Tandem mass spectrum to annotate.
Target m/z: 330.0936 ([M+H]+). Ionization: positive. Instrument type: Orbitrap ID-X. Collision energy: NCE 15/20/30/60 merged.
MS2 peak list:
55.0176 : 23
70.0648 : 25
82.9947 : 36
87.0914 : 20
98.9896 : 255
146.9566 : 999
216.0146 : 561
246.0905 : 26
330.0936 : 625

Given [M+H]+, one obtains M = 330.0936 - 1.0073 = 329.0863 Da.
At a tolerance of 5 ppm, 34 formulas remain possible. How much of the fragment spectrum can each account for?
C8H20ClN7OS2 +1.2 ppm, 100%
C13H19N3O3S2 -1.4 ppm, 100%
C9H16FN3O9 -2.2 ppm, 84%
Candidate C13H19N3O3S2 preferred (-1.4 ppm, RDBE 6); candidates such as C8H20ClN7OS2 achieve the same coverage only with more heteroatom kinds.
Candidate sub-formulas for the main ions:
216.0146 C8H10NO2S2+, loss of C5H10N2O
146.9566 C4H3O2S2+, loss of C9H17N3O
82.9947 C4H3S+, loss of C9H17N3O3S
Assigned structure O=C(C1CCCN1S(=O)(=O)c1cccs1)N1CCNCC1; molecular formula C13H19N3O3S2.
